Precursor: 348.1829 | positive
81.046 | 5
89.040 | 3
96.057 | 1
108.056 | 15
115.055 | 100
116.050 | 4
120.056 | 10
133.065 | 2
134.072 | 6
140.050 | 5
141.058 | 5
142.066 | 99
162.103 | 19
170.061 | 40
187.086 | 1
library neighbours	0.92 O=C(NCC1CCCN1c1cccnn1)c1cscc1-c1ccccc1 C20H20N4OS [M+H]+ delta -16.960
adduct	[M+H]+
neutral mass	347.1746
formula	C20H21N5O
fragments	170.061 C11H8NO+; 162.103 C9H12N3+; 142.066 C10H8N+; 120.056 C6H6N3+; 108.056 C5H6N3+
smiles	Cc1ccc2cc(C(=O)NCC3CCCN3c3cccnn3)ccc2n1
name	2-methyl-N-{[1-(pyridazin-3-yl)pyrrolidin-2-yl]methyl}quinoline-6-carboxamide
instrument	Bruker timsTOF Pro 2
collision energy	60 eV
ccs	188.9
